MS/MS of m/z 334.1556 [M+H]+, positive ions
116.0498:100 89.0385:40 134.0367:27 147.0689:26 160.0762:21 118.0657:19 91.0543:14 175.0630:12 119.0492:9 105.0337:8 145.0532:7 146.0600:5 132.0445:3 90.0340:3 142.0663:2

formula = C20H19N3O2
precursor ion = C20H20N3O2+
smiles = CN1CC(C(=O)N(C)Cc2cccc(C#N)c2)c2ccccc2C1=O
instrument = Bruker timsTOF Pro 2
collision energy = 60 eV
ccs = 166.5
